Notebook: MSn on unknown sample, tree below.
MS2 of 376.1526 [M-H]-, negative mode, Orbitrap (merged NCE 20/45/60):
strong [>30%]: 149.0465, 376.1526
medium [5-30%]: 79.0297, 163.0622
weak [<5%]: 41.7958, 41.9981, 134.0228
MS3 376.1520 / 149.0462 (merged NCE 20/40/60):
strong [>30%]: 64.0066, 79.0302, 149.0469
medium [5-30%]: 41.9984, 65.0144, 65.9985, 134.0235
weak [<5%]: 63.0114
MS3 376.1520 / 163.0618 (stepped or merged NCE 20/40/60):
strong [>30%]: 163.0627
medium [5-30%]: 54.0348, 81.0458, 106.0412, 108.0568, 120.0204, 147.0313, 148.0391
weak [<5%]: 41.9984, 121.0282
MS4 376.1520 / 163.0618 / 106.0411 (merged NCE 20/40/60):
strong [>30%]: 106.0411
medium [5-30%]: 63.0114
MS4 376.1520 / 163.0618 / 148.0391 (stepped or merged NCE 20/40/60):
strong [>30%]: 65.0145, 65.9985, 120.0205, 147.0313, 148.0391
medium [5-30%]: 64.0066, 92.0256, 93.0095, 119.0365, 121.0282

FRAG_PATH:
C19H18N7O2-, minus C13H13N3O gives C6H5N4O-
C19H18N7O2-, minus C12H11N3O gives C7H7N4O-, minus C2H3NO gives C5H4N3-
C19H18N7O2-, minus C12H11N3O gives C7H7N4O-, minus CH3 gives C6H4N4O-
Formula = C19H19N7O2
Smiles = Cc1cc(NC(=O)Cn2cnc3c(cnn3C)c2=O)n(Cc2ccccc2)n1
